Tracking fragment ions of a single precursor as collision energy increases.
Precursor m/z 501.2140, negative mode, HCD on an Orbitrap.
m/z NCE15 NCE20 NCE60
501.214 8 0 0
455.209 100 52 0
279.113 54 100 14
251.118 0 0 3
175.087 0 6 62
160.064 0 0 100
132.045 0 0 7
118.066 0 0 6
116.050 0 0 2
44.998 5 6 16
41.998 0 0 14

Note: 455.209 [C27H27N4O3-] is the top peak at low CE, replaced by 160.064 [C9H8N2O-] once the energy is high.
ADDUCT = [M+HCOO]-
FORMULA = C27H28N4O3
SMILES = Cc1ccc(CNC(=O)c2cccc(CNC(=O)Nc3ccc4c(c3)CCC(=O)N4C)c2)cc1
